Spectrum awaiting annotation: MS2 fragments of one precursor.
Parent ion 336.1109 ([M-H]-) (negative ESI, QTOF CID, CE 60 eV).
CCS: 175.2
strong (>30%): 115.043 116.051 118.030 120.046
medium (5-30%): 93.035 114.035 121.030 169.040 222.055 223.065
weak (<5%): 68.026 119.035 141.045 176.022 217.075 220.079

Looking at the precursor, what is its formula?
C17H14N5O3-
Neutral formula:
C17H15N5O3
Report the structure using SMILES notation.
CN(Cc1ccc([N+](=O)[O-])cc1)C(=O)c1cccc(-n2ccnn2)c1
